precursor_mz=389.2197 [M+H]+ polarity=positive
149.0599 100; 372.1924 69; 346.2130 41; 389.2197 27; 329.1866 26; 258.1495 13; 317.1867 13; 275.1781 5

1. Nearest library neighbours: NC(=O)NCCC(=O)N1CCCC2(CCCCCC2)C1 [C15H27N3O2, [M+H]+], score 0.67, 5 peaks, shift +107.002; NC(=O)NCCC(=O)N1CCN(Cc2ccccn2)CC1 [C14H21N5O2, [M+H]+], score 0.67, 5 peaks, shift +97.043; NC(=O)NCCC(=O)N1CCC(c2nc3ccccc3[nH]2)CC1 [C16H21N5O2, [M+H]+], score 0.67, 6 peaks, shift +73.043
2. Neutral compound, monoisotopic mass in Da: 388.2111
3. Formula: C20H28N4O4
4. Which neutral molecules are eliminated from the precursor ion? H3N (ammonia) to 372.1924, CHNO (isocyanic acid) to 346.2130
5. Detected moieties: amide; methoxy; urea; benzene ring; pyrrolidine
6. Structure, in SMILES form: COc1cc(C)ccc1C(=O)N1CCC2(NC(=O)CCNC(N)=O)CCCC12
7. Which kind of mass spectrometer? Orbitrap ID-X
8. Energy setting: 20% (normalized)
